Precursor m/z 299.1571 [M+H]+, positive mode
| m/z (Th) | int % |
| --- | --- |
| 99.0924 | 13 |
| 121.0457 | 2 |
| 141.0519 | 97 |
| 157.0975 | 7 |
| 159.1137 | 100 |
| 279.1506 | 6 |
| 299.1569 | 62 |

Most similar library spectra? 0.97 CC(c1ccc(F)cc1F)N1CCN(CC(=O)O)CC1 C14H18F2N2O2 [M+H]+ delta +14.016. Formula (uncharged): C15H20F2N2O2. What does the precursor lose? FH (hydrogen fluoride) to 279.1506. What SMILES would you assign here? CC(c1ccc(F)cc1F)N1CCN(CCC(=O)O)CC1. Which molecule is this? 3-{4-[1-(2,4-difluorophenyl)ethyl]piperazin-1-yl}propanoic acid. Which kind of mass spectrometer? Bruker timsTOF Pro 2. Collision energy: 20 eV. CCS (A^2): 169.0.
